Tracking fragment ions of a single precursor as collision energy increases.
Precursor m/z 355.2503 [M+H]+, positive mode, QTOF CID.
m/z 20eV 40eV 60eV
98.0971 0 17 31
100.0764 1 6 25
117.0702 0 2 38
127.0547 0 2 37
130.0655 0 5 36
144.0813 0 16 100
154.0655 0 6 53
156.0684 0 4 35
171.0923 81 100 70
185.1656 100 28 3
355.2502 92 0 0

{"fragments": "185.1656 C10H21N2O+; 171.0923 C11H11N2+; 156.0684 C10H8N2+; 154.0655 C11H8N+; 100.0764 C5H10NO+; 98.0971 C6H12N+", "formula": "C21H30N4O", "smiles": "Cc1cccc(-c2[nH]ncc2CN2CCCC(CN3CCOCC3)C2)c1"}
